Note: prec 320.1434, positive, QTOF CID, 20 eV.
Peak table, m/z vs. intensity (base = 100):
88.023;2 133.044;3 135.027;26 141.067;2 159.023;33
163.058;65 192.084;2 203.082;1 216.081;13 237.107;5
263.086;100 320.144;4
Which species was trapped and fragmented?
[M+H]+
So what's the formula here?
C16H21N3O2S
Candidate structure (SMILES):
C=CCNC(=O)NC(=O)CN1CCSCC1c1ccccc1
